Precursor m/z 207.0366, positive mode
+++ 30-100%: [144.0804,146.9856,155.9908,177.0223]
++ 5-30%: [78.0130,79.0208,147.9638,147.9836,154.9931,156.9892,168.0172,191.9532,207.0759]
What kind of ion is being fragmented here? [M+H-H2O]+. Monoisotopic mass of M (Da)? 224.0397. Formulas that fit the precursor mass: C10H6F2N2O2 (+0.7 ppm), C5H12N4O2S2 (-1.2 ppm), C11H10FO2P (-1.6 ppm), C13H8N2S (-4.2 ppm); 8 CHNOPSFCl formulas within 5 ppm. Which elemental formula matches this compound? C10H6F2N2O2. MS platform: Orbitrap ID-X. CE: NCE 15.
